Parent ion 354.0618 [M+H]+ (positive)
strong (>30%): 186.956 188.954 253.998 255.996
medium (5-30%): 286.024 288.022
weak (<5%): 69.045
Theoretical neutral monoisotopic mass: 353.0539. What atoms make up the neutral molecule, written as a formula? C15H17BrFN3O. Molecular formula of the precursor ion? C15H18BrFN3O+. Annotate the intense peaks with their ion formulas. 286.024 C12H14BrFNO+; 253.998 C11H10BrFN+; 186.956 C7H5BrF+; 69.045 C3H5N2+. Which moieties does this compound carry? methoxy; tertiary amine; benzene ring; pyrrolidine; imidazole; aryl fluoride; aryl bromide. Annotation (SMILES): c1(C2CC(OC)CN2Cc2cccc(F)c2Br)ncc[nH]1. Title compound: 2-[(2S,4R)-1-[(2-bromo-3-fluorophenyl)methyl]-4-methoxypyrrolidin-2-yl]-1H-imidazole. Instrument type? Bruker timsTOF Pro 2. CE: 40 eV. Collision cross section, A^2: 167.7.
